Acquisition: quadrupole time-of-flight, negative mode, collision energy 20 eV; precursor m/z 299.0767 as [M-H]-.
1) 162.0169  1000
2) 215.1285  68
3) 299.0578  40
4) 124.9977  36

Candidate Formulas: C12H11F3N4O2 (+1.9 ppm), C14H17FO4S (+2.7 ppm), C15H10F2N4O (+5.7 ppm), C8H18FN4O3PS (+6.2 ppm), C13H20Cl2F2O (-6.5 ppm); 47 CHNOPSFCl formulas within 10 ppm
Formula: C12H11F3N4O2
Fragments: 162.0169 C6H3F3NO-
Name: N-(2-{[5-(trifluoromethyl)pyridin-2-yl]oxy}ethyl)-1H-pyrazole-3-carboxamide
Smiles: O=C(NCCOc1ccc(C(F)(F)F)cn1)c1cc[nH]n1
